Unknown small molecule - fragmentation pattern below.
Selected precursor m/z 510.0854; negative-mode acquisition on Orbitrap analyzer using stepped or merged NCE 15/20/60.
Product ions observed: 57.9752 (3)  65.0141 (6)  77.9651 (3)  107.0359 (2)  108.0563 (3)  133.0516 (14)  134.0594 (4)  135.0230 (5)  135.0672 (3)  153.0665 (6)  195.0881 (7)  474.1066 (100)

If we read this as [M+Cl]-, the neutral should be 510.0854 - 34.9694 = 475.1160 Da.
184 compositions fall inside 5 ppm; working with C18H23F2N5O4S2 (+0.1 ppm; RDBE 9).
Reading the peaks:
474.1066 C18H22F2N5O4S2-, loss of hydrogen chloride (ClH)
135.0230 C3H7N2O2S-, loss of C15H16ClF2N3O2S
77.9651 NO2S-, loss of C18H23ClF2N4O2S
57.9752 CNS-, loss of C17H23ClF2N4O4S
Possible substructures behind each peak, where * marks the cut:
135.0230 *NS(=O)(=O)N1CCC1
77.9651 *NS(*)(=O)=O
This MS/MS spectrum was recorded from CC(Nc1cc(NS(=O)(=O)N2CCC2)nc(SCc2cccc(F)c2F)n1)C(O)CO, which has the formula C18H23F2N5O4S2.
